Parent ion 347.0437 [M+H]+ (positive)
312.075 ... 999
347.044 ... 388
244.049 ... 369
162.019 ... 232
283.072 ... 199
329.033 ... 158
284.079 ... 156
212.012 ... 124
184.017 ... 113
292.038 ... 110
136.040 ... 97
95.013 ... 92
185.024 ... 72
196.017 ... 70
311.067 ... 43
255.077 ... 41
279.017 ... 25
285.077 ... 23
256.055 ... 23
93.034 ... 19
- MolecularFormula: C16H11ClN2O5
- formula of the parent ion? C16H12ClN2O5+
- Top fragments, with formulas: 329.033 C16H10ClN2O4+, 312.075 C16H12N2O5+, 283.072 C15H11N2O4+, 244.049 C12H8N2O4+, 162.019 C8H4NO3+
- What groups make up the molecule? amide; benzene ring; furan; aryl chloride
- Structure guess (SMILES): O=C(Nc1cc2c(cc1Cl)OCCO2)c1cc(-c2ccco2)on1
- Instrument: Bruker timsTOF Pro 2
- CE: 20 eV
- CCS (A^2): 176.7
